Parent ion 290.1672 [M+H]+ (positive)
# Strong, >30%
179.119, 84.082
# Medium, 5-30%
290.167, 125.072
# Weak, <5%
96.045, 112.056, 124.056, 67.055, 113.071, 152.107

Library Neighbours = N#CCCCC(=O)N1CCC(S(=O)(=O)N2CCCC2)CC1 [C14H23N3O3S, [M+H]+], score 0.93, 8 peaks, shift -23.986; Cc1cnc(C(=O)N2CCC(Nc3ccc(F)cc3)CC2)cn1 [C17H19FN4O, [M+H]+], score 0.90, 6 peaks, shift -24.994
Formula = C16H20FN3O
Diagnostic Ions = 84.082 = tetrahydropyridinium (piperidine type)
Groups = amide, aniline nitrogen, nitrile, benzene ring, piperidine, aryl fluoride
Smiles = N#CCCCC(=O)N1CCC(Nc2ccccc2F)CC1
Instrument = Bruker timsTOF Pro 2
Collision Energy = stepped 20/40/60 eV
Ccs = 163.1
